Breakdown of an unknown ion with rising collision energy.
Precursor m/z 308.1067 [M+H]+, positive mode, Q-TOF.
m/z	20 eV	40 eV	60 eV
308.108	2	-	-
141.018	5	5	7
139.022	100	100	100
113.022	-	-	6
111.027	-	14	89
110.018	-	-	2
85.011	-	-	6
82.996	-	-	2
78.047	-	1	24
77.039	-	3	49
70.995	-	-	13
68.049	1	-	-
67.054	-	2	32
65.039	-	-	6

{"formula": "C14H17N3O3S", "name": "(3R,5R)-1-(2,5-dimethylthiophene-3-carbonyl)-5-(3-methyl-1,2,4-oxadiazol-5-yl)pyrrolidin-3-ol", "smiles": "Cc1noc(C2CC(O)CN2C(=O)c2cc(C)sc2C)n1"}
